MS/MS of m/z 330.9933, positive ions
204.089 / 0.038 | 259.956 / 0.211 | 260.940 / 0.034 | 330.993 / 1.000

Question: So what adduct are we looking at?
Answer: [M+H]+
Question: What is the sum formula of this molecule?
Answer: C11H11IN2O2
Question: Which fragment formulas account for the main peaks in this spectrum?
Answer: 204.089 C11H12N2O2+
Question: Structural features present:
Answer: methoxy, benzene ring
Question: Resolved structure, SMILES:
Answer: c1cc(OC)c(I)cc1-c1nnc(CC)o1
Question: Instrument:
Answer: Orbitrap ID-X
Question: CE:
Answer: NCE 20%
